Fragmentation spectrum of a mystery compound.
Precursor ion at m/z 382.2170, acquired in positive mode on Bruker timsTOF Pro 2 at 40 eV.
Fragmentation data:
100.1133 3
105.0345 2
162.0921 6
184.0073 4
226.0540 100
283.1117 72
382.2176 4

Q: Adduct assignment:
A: [M+H]+
Q: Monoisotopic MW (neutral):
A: 381.2086
Q: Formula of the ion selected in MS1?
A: C19H32N3O3S+
Q: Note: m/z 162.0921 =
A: C10H12NO+
Q: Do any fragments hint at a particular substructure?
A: 105.0345 = benzoyl
Q: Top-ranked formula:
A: C19H31N3O3S
Q: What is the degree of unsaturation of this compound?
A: 6
Q: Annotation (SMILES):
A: CC(C)NS(=O)(=O)c1ccc(C(=O)NCCCN2CCC(C)CC2)cc1
Q: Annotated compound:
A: N-[3-(4-methylpiperidin-1-yl)propyl]-4-[(propan-2-yl)sulfamoyl]benzamide
